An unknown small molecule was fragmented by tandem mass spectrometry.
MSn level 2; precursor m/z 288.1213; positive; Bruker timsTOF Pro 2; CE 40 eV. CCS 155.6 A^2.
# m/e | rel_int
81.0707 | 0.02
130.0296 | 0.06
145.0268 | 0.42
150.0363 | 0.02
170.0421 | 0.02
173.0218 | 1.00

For [M+H]+ the neutral molecule weighs 288.1213 - 1.0073 = 287.1140.
10 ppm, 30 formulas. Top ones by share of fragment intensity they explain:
C9H14FN7O3 -0.7 ppm, 100%
C14H16F3NO2 +2.5 ppm, 100%
C12H13N7O2 +3.3 ppm, 98%
Tied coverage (C14H16F3NO2 / C9H14FN7O3). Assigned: C14H16F3NO2 | +2.5 ppm | RDBE 6
Taking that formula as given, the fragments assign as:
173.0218 C8H4F3O+, loss of C6H13NO
145.0268 C7H4F3+, loss of C7H13NO2
Matched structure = N-(2-hydroxycyclohexyl)-2-(trifluoromethyl)benzamide, C14H16F3NO2, O=C(NC1CCCCC1O)c1ccccc1C(F)(F)F
